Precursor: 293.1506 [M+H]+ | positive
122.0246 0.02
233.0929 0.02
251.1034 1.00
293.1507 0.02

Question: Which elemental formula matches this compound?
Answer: C15H20N2O4
Question: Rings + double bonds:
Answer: 7
Question: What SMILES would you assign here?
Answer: CC(C)Oc1ccc(C(=O)NC2CCCC2C(=O)O)cn1
Question: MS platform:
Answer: Bruker timsTOF Pro 2
Question: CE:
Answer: 20 eV
Question: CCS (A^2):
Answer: 175.2
